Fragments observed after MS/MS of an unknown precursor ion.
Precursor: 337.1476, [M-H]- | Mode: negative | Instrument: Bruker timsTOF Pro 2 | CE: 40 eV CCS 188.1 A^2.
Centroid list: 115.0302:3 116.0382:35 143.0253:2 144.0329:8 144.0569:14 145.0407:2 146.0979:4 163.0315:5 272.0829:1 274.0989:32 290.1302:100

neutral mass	338.1543
formula	C19H19FN4O
rdbe	12
smiles	CC(C)(CNC(=O)c1ccc(-n2cnnc2)cc1)c1ccccc1F
